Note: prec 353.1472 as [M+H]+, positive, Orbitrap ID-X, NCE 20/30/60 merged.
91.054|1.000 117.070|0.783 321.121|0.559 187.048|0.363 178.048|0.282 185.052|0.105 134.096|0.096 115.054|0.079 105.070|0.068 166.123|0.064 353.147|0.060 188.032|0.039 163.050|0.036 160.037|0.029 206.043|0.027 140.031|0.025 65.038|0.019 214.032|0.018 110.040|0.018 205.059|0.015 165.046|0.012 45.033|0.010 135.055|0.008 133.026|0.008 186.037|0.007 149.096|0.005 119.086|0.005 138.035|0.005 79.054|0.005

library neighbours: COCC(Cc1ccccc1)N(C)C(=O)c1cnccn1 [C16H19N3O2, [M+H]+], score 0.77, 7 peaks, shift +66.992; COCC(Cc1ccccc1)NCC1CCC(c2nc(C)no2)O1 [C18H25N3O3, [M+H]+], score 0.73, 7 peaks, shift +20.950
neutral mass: 352.1399
candidate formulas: C18H19F3N2O2 (+0.2 ppm), C13H22F6N2S (-2.5 ppm), C12H24N4O6S (-4.9 ppm); 37 CHNOPSFCl formulas within 5 ppm
formula: C18H19F3N2O2
neutral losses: CH4O (methanol) to 321.121
smiles: COCC(Cc1ccccc1)NC(=O)Cc1cccc(C(F)(F)F)n1
